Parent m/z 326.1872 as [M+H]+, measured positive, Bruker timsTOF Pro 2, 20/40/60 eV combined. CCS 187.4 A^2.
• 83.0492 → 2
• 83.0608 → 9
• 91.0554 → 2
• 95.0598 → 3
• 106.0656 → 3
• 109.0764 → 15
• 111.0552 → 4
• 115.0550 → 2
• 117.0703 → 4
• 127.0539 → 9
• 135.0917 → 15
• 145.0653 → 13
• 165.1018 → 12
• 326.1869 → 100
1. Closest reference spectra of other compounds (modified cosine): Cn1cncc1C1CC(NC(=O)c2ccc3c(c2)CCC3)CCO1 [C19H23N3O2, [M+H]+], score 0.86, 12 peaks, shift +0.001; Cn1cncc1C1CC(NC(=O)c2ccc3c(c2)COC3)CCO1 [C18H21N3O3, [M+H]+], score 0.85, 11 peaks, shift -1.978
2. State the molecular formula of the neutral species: C19H23N3O2
3. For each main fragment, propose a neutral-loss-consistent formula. 165.1018 C9H13N2O+; 145.0653 C10H9O+; 135.0917 C8H11N2+; 127.0539 C10H7+; 109.0764 C6H9N2+
4. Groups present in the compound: amide; benzene ring; imidazole
5. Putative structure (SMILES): Cn1cncc1C1CC(NC(=O)C2CC2c2ccccc2)CCO1
